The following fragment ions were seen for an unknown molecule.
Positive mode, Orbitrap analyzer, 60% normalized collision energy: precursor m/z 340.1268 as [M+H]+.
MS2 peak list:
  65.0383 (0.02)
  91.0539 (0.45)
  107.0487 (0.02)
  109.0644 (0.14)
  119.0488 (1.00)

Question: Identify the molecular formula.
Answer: C16H16F3N3O2
Question: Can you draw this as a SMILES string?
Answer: Cc1ccccc1C(=O)N1CCCC(c2nnc(C(F)(F)F)o2)C1
